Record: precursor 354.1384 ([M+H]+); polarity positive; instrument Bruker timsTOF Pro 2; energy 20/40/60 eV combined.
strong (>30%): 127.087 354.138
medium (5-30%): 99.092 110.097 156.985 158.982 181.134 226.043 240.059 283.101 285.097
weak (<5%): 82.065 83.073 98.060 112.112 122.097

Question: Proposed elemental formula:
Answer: C17H21ClFN3O2
Question: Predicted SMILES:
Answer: c1(Cl)ccc(C(=O)NC2CCN(C3CCN(C)C3=O)CC2)c(F)c1
